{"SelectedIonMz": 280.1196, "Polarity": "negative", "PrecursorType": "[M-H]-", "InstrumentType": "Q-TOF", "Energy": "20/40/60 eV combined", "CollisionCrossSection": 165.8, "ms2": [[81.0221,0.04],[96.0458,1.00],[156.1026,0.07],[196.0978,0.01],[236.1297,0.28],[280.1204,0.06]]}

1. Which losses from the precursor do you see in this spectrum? CO2 (carbon dioxide) to 236.1297
2. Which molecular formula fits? C14H19NO5
3. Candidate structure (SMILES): CC1CCC(CCC(=O)NCc2ccc(C(=O)O)o2)O1
